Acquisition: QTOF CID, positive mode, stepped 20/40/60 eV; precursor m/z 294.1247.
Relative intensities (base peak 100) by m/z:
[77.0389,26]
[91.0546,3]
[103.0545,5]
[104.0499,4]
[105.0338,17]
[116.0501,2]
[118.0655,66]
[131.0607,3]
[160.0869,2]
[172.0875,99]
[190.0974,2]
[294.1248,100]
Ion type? [M+H]+
Empirical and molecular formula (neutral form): C17H15N3O2
Propose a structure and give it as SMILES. c1ccccc1-c1nnc(COC(=O)c2ccccc2)n1C
